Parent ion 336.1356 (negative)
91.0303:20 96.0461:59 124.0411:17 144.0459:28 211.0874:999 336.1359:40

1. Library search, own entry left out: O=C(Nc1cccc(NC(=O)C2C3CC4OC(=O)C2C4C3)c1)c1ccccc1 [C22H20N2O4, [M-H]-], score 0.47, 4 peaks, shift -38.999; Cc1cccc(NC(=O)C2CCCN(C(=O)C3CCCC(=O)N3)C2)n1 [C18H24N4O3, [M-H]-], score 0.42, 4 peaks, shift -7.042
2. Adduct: [M-H]-
3. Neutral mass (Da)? 337.1426
4. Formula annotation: C19H19N3O3
5. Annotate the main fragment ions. 211.0874 C13H11N2O-, 96.0461 C5H6NO-
6. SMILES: C(=O)(Nc1cccc(-c2ccc3c(c2)CCO3)n1)C1CCCC(=O)N1
7. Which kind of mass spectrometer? Bruker timsTOF Pro 2
8. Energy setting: 40 eV
9. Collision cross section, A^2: 191.8
